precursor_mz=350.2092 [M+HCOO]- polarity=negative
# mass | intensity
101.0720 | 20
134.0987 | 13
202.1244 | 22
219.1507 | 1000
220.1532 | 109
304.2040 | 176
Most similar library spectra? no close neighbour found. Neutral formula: C17H27N3O2. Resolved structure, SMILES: CCCNC(=O)NC(C)(C)C(=O)NCCCc1ccccc1. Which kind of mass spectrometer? Bruker timsTOF Pro 2. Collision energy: stepped 20/40/60 eV. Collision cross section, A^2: 186.4.
